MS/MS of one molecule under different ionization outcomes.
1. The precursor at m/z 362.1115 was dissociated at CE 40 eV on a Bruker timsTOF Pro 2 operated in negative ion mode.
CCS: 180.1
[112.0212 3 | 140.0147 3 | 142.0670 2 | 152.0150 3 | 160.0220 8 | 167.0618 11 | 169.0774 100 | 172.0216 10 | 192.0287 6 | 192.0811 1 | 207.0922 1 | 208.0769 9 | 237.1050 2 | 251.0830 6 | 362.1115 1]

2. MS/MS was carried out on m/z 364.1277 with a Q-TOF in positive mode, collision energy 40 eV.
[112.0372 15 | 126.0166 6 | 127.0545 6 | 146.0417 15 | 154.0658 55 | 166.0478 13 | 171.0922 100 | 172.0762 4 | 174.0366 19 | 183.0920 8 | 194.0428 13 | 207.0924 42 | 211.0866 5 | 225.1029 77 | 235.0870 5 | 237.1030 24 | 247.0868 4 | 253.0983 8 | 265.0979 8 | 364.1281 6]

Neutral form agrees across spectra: 363.1188 from 362.1115 as [M-H]-, 363.1204 from 364.1277 as [M+H]+.
Q: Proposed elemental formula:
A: C18H16F3N3O2
Q: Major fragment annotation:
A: from the [M+H]+ precursor, 174.0366 C7H6F2NO2+; 171.0922 C11H11N2+; 166.0478 C6H7F3NO+; 146.0417 C6H6F2NO+; 112.0372 C3H5F3N+
Q: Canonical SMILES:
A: O=C(Nc1ncccc1-c1ccccc1)C1CC(=O)N(CC(F)(F)F)C1
Q: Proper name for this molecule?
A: 5-oxo-N-(3-phenylpyridin-2-yl)-1-(2,2,2-trifluoroethyl)pyrrolidine-3-carboxamide
